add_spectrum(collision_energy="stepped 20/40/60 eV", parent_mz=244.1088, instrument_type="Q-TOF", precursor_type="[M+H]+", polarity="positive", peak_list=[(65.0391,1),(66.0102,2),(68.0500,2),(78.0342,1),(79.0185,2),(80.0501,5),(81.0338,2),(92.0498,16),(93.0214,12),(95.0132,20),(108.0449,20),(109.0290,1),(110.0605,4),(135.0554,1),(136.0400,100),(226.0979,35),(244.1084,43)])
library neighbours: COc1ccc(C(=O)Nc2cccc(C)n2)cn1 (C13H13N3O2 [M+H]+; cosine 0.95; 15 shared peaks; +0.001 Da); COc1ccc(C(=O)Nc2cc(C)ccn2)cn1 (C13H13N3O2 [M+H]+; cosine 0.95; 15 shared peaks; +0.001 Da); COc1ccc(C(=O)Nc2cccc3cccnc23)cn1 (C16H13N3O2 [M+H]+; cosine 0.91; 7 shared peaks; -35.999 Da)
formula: C13H13N3O2
fragments: 226.0979 C13H12N3O+; 136.0400 C7H6NO2+; 110.0605 C6H8NO+; 108.0449 C6H6NO+; 93.0214 C5H3NO+; 92.0498 C6H6N+; 80.0501 C5H6N+
neutral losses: H2O (water) to 226.0979
groups: amide; methoxy; pyridine
smiles: O=C(Nc1ncccc1C)c1ccc(OC)nc1
